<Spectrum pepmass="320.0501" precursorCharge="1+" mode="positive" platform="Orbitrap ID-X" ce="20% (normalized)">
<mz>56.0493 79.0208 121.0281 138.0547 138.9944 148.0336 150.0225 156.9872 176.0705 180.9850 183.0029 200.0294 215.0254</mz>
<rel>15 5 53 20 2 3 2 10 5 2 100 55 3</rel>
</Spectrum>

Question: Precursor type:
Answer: [M+H]+
Question: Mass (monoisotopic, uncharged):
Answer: 319.0434
Question: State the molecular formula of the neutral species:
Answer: C16H14ClNO2S
Question: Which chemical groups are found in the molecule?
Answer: lactam; thioether; benzene ring; aryl chloride
Question: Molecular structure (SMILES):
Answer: O=C1NC(CCSc2ccc(Cl)cc2)Oc2ccccc21
Question: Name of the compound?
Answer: 2-{2-[(4-chlorophenyl)sulfanyl]ethyl}-2,3-dihydro-4H-1,3-benzoxazin-4-one
